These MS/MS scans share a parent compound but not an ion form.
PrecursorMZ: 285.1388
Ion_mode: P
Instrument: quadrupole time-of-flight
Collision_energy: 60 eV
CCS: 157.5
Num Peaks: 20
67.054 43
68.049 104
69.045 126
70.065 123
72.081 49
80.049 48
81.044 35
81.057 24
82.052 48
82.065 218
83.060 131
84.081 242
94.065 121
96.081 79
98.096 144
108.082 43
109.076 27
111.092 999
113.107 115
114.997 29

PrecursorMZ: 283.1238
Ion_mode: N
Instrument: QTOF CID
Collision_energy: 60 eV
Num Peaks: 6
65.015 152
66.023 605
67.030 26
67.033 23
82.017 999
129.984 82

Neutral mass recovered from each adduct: 284.1315 from 285.1388 as [M+H]+; 284.1311 from 283.1238 as [M-H]-.
FORMULA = C12H20N4O2S
FRAGMENTS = from the [M-H]- precursor, 129.984 C3H2N2O2S-; 66.023 C3H2N2-; 65.015 C3HN2-
SMILES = CC1CC(N2CCCC2)CN1S(=O)(=O)c1ncc[nH]1
